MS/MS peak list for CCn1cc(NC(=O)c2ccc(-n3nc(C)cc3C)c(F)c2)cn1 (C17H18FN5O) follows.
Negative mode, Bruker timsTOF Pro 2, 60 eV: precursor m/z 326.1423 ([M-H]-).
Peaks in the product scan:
tall (over 30%):
108.020 [C4H2N3O-] / 128.050 / 153.046 [C10H5N2-] / 154.053 / 169.077 [C11H9N2-]
medium (5 to 30%):
95.061 [C5H7N2-] / 119.060 / 168.070 / 189.083 [C11H10FN2-] / 208.051
short (up to 5%):
76.019 [C5H2N-] / 107.013 [C4HN3O-] / 109.018 / 116.052 / 127.042 / 142.067 / 143.060 / 228.054 / 229.099
